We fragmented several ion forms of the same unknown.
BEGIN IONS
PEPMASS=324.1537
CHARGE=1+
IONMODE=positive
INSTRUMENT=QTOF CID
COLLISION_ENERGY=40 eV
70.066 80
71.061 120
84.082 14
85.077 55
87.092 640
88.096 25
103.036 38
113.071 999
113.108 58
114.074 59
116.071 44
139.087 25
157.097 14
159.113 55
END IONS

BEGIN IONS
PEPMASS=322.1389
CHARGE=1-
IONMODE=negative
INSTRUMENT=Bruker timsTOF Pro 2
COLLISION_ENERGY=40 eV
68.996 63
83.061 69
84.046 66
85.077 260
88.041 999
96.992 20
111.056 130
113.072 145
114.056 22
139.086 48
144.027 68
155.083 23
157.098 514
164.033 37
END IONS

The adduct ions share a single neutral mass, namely 323.1464 from 324.1537 as [M+H]+; 323.1462 from 322.1389 as [M-H]-.
- Formula: C13H20F3N3O3
- Assign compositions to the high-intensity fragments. from the [M-H]- precursor, 157.098 C7H13N2O2-, 113.072 C5H9N2O-, 111.056 C5H7N2O-, 88.041 C3H6NO2-, 85.077 C4H9N2-
- What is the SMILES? CC(O)C(=O)N1CCN(C(=O)NC(C2CC2)C(F)(F)F)CC1
